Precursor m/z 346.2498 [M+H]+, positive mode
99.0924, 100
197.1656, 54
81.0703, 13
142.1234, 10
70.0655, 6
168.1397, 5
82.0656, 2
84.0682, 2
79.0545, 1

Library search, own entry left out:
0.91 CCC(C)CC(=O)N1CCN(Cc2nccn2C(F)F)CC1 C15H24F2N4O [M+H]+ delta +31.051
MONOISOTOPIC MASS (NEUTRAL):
345.2416
What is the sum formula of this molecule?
C20H31N3O2
Groups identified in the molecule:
amide, tertiary amine, benzene ring, piperazine
Molecular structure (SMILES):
Cc1ccccc1NC(=O)CCN1CCN(C(=O)CCC(C)C)CC1
MS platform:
Bruker timsTOF Pro 2
Collision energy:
40 eV
CCS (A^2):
198.8
